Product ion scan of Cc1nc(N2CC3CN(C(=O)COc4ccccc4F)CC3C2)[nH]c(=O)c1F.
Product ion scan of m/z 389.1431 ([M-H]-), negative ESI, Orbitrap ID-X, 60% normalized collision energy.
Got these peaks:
over 30%: 154.042 [C6H5FN3O-], 192.058 [C9H7FN3O-], 235.100 [C11H12FN4O-], 237.116 [C11H14FN4O-]. 5 to 30%: 111.025 [C6H4FO-], 142.042 [C5H5FN3O-], 166.042 [C7H5FN3O-], 206.073 [C10H9FN3O-].
